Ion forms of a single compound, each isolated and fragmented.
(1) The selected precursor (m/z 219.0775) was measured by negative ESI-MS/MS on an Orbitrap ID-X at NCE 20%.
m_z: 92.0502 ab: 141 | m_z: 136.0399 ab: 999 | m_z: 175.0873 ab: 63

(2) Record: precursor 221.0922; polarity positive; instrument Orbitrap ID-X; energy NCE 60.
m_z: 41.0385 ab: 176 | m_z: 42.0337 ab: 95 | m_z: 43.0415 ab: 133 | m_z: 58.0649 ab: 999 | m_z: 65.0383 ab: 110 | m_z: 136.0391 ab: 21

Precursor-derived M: 220.0848 from 219.0775 as [M-H]-; 220.0849 from 221.0922 as [M+H]+.
Q: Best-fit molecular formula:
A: C11H12N2O3
Q: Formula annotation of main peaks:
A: from the [M-H]- precursor, 175.0873 C10H11N2O-, 136.0399 C7H6NO2-, 92.0502 C6H6N-
Q: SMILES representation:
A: O=C(Nc1cccc(C(=O)O)c1)NC1CC1
